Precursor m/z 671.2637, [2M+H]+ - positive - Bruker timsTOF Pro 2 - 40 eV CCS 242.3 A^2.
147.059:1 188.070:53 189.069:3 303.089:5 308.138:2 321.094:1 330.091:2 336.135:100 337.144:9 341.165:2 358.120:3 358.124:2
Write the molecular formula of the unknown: C19H17N3O3. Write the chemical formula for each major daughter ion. 336.135 C19H18N3O3+, 188.070 C11H10NO2+. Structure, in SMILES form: O=C1CN(C(=O)c2ccc(N3CCCC3=O)cc2)c2ccccc2N1.
